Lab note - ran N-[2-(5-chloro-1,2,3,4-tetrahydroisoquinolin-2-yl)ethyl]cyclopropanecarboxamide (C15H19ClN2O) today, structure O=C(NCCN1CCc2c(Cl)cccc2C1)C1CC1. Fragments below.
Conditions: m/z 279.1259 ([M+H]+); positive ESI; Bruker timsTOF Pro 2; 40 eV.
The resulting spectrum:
mz 194.0741; rel 112 | mz 112.0765; rel 999 | mz 69.0343; rel 62
